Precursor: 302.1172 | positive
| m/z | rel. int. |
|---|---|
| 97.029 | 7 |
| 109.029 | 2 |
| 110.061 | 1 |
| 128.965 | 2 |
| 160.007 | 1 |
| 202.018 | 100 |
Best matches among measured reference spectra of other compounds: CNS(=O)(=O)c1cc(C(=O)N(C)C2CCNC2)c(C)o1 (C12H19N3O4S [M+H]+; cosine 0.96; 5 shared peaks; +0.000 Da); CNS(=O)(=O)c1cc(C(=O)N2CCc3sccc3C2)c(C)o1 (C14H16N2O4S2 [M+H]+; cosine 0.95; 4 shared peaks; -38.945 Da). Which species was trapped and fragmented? [M+H]+. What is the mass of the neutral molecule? 301.1096. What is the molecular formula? C12H19N3O4S. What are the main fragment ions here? 202.018 C7H8NO4S+. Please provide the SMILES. CNS(=O)(=O)c1cc(C(=O)N2CCCNCC2)c(C)o1. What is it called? 4-(1,4-diazepane-1-carbonyl)-N,5-dimethylfuran-2-sulfonamide. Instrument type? Bruker timsTOF Pro 2. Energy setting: 40 eV. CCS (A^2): 178.2.
